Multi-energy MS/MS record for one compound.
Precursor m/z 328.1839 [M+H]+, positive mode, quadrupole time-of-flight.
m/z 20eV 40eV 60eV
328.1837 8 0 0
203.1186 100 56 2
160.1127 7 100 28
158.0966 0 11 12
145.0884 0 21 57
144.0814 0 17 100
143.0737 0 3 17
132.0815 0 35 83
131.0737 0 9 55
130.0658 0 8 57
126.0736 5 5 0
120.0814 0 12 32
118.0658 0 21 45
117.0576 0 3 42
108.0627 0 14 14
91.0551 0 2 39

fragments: 203.1186 C9H16FN2O2+, 158.0966 C11H12N+, 145.0884 C10H11N+, 118.0658 C5H9FNO+, 117.0576 C8H7N+, 108.0627 C4H8F2N+, 91.0551 C4H8FO+
formula: C16H23F2N3O2
smiles: CN1CCC(CNC(=O)N(CCO)CC(F)F)c2ccccc21
name: 3-(2,2-difluoroethyl)-3-(2-hydroxyethyl)-1-[(1-methyl-1,2,3,4-tetrahydroquinolin-4-yl)methyl]urea
